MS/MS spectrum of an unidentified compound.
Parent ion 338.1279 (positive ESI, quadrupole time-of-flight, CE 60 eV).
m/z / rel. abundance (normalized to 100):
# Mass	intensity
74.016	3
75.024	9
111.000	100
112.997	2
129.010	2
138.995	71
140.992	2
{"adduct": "[M+H]+", "formula": "C16H20ClN3O3", "smiles": "COCCN1C(=O)NC2CN(C(=O)c3ccc(Cl)cc3)CCC21"}
